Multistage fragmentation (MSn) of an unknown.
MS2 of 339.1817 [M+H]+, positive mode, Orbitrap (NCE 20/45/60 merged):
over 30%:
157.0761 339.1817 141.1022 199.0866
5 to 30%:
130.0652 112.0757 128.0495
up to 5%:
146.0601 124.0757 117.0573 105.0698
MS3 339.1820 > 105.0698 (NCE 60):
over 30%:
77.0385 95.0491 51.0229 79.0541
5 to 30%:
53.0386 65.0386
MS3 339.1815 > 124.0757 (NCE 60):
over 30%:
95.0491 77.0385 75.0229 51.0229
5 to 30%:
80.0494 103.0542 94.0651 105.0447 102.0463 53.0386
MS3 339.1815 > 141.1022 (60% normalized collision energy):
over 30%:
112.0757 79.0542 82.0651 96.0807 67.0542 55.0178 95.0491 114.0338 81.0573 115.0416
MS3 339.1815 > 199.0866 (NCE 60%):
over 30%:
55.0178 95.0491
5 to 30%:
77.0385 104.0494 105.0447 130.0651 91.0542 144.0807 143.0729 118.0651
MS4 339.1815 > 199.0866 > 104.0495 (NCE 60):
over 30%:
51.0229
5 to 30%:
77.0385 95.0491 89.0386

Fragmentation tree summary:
C19H23N4O2+ -(C12H13N3O)-> C7H10NO+
C19H23N4O2+ -(C12H10N2O)-> C7H13N2O+
C19H23N4O2+ -(C7H12N2O)-> C12H11N2O+ -(C5H5NO)-> C7H6N+
Give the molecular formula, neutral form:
C19H22N4O2
Proposed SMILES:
O=C1CC2(CCN(C(=O)CCc3cnn(-c4ccccc4)c3)C2)CN1
